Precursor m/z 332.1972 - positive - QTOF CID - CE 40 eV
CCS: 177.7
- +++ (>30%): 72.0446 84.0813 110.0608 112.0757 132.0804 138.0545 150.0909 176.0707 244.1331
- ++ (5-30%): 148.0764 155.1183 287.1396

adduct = [M+H]+
formula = C18H25N3O3
smiles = CN(C)C(=O)N1CCC(C(=O)N2CCCc3cccc(O)c32)CC1
